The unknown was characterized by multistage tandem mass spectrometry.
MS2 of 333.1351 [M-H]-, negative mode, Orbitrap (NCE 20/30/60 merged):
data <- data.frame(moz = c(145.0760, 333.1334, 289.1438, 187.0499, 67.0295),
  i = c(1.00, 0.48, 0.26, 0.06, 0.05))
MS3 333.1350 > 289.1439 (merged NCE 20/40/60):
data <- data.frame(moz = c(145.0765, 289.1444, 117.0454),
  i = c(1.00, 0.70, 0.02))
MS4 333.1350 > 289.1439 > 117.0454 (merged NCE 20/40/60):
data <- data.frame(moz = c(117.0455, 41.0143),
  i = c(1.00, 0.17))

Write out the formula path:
C19H17N4O2- -(CO2)-> C18H17N4-
1. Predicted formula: C19H18N4O2
2. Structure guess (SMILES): Cc1cc(C)cc(Nc2nccc(Nc3ccc(C(=O)O)cc3)n2)c1
